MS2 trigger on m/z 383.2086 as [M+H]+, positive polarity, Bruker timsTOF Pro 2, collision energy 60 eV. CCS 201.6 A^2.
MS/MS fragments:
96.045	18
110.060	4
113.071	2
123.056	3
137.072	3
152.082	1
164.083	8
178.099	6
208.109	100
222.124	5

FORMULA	C21H26N4O3
SMILES	Cc1nc(N2CCOCC2)[nH]c(=O)c1CCC(=O)N1c2ccccc2CC1C
